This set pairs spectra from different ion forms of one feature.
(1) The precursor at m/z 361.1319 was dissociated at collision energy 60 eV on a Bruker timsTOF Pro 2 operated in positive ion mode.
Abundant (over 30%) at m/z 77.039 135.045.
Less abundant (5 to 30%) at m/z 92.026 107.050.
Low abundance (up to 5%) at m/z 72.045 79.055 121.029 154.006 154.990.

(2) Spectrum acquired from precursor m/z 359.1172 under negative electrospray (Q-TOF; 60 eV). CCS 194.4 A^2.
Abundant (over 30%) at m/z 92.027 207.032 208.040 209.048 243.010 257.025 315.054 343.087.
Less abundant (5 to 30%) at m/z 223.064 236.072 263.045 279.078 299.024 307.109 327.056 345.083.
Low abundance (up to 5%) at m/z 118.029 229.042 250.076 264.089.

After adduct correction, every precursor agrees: 360.1246 from 361.1319 as [M+H]+, 360.1245 from 359.1172 as [M-H]-.
Q: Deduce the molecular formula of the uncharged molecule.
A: C19H21ClN2O3
Q: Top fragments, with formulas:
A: from the [M+H]+ precursor, 135.045 C8H7O2+, 107.050 C7H7O+, 79.055 C6H7+, 77.039 C6H5+
Q: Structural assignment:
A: CCN(CC)C(=O)c1ccc(NC(=O)c2ccc(OC)cc2)cc1Cl
Q: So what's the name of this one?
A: 2-chloro-N,N-diethyl-4-(4-methoxybenzamido)benzamide
